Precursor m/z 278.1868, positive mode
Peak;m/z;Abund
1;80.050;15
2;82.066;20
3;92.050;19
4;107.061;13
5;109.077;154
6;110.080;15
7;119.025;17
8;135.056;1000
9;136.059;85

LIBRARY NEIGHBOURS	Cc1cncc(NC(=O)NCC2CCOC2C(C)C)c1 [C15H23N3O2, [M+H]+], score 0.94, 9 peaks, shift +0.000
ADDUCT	[M+H]+
NEUTRAL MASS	277.1790
FORMULA	C15H23N3O2
SMILES	C1CC(CNC(=O)Nc2ccc(C)nc2)C(C(C)C)O1
NAME	1-(6-methylpyridin-3-yl)-3-{[2-(propan-2-yl)oxolan-3-yl]methyl}urea
INSTRUMENT	Bruker timsTOF Pro 2
COLLISION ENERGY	40 eV
CCS	174.1
